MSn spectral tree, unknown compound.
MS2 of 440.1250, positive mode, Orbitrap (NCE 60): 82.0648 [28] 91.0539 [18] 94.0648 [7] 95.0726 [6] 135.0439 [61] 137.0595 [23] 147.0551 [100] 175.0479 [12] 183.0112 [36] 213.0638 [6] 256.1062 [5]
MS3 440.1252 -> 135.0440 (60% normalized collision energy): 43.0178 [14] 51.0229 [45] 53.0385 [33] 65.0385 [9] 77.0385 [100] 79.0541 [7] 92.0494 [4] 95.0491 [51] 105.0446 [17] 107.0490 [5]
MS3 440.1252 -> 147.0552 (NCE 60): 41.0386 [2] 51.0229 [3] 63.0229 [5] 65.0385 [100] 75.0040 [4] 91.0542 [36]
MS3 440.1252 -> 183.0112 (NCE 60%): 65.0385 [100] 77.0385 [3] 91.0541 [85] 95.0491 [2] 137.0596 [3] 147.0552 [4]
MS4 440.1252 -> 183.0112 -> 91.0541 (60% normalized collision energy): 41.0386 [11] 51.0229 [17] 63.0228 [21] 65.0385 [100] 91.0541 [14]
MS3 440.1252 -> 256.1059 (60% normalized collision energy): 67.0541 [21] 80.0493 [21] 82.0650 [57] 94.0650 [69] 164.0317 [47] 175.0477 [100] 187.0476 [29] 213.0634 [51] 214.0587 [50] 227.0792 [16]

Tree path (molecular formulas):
C20H21F3N3O3S+ -(C12H14F3N3)-> C8H7O3S+ -(CO3S)-> C7H7+
C20H21F3N3O3S+ -(C8H8O3S)-> C12H13F3N3+
adduct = [M+H]+
formula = C20H20F3N3O3S
smiles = O=S(=O)(c1ccc2c(c1)CCO2)N1CCC2CN(c3ccc(C(F)(F)F)cn3)CC21
